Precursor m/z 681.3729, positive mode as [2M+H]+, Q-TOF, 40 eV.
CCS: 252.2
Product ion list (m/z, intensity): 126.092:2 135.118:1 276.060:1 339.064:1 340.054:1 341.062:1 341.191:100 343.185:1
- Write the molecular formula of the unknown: C17H28N2O3S
- Proposed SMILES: CC1(C)C2CCC13CS(=O)(=O)N(CC1CCNC(=O)CC1)C3C2
